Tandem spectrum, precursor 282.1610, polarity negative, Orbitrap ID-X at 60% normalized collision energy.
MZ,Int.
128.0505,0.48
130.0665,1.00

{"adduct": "[M-H]-", "formula": "C17H21N3O", "precursor_ion": "C17H20N3O-", "groups": "amide; tertiary amine; benzene ring; indole; piperidine", "smiles": "c1ccc2c(CC(=O)NC3CN4CCC3CC4)c[nH]c2c1"}
